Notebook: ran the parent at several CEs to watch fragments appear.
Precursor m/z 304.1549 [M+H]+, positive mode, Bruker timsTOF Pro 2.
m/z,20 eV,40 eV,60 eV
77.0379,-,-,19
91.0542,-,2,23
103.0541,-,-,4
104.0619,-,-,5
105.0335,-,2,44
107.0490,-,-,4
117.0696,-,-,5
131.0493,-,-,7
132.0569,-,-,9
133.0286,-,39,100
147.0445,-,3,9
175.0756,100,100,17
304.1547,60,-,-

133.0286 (C8H5O2+) becomes the base peak at high energy, while 175.0756 (C11H11O2+) holds that role at low energy.
Question: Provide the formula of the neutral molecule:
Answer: C17H21NO4
Question: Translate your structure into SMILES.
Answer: CC1(C)COc2c(C(=O)N3CCC(C(=O)O)CC3)cccc21
Question: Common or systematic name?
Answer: 1-(3,3-dimethyl-2,3-dihydro-1-benzofuran-7-carbonyl)piperidine-4-carboxylic acid
